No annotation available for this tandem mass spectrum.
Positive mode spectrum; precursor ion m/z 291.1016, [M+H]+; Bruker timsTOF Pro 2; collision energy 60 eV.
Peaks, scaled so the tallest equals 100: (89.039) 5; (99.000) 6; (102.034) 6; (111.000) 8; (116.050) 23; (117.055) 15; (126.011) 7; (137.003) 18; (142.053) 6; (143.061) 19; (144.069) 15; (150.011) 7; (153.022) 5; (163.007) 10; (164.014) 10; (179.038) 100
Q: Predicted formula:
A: C14H15ClN4O
Q: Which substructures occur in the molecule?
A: urea; benzene ring; imidazole; aryl chloride
Q: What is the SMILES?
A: N1(C(=O)NCc2nc3cccc(Cl)c3n2C)CC(=C)C1
Q: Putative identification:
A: N-[(7-chloro-1-methyl-1H-1,3-benzodiazol-2-yl)methyl]-3-methylideneazetidine-1-carboxamide
